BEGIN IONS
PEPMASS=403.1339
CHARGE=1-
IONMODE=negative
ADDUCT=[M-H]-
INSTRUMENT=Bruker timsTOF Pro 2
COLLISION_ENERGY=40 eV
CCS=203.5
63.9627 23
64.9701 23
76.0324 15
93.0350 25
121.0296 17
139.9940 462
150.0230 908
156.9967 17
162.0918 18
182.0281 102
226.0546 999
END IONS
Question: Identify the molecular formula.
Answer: C20H24N2O5S
Question: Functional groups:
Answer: amide, methoxy, sulfonamide, benzene ring, morpholine
Question: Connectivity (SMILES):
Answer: COc1ccc(S(=O)(=O)N2CCOCC2)cc1C(=O)Nc1cc(C)cc(C)c1
